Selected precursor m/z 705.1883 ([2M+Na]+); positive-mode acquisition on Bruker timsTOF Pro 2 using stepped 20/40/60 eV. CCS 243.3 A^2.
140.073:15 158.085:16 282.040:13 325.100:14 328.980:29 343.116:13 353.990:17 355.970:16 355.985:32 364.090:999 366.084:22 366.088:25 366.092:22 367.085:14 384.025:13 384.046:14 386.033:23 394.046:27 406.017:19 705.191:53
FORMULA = C15H17F2N3O2S
PRECURSOR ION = C30H34F4N6NaO4S2+
RDBE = 8
GROUPS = aniline nitrogen; sulfonamide; benzene ring; imidazole; aryl fluoride
SMILES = CN(c1ccc(F)c(F)c1)S(=O)(=O)c1cn2c(n1)CCCC2C
NAME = N-(3,4-difluorophenyl)-N,5-dimethyl-5H,6H,7H,8H-imidazo[1,2-a]pyridine-2-sulfonamide
